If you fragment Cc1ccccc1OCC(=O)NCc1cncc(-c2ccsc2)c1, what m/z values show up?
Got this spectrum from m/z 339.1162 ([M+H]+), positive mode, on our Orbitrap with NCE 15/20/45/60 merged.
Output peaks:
(174.0370 5)(C10H8NS+) (175.0449 30)(C10H9NS+) (189.0479 70)(C10H9N2S+) (202.0320 8)(C11H8NOS+) (231.0588 3)(C12H11N2OS+) (232.0664 4)(C12H12N2OS+) (339.1159 100)(C19H19N2O2S+)
